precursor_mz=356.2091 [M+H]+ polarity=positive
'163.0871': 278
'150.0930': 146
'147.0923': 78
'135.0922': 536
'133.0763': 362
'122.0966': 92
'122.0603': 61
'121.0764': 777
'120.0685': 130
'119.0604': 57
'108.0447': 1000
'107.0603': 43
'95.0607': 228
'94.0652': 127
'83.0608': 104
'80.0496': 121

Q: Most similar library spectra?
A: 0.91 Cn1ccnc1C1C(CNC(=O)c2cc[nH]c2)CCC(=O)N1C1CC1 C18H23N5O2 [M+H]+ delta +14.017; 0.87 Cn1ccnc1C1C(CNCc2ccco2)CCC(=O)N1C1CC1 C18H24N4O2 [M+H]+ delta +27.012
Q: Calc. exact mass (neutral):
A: 355.2008
Q: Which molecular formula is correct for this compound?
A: C19H25N5O2
Q: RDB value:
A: 10
Q: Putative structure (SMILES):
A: Cc1[nH]ccc1C(=O)NCC1CCC(=O)N(C2CC2)C1c1nccn1C
Q: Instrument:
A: Bruker timsTOF Pro 2
Q: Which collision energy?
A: 60 eV
Q: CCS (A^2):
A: 184.5
